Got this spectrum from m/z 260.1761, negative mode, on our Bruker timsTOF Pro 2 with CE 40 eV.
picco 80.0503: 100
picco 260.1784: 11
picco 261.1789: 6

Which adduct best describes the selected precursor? [M-H]-. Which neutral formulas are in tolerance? C15H23N3O (-2.8 ppm), C8H20FN9 (+3.1 ppm), C12H24FN3O2 (-7.2 ppm), C14H28ClNO (-9.8 ppm); 5 CHNOPSFCl formulas within 10 ppm. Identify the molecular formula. C15H23N3O. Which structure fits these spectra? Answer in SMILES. Cc1cc[nH]c1C(=O)NC1CCN(C2CCCC2)C1.
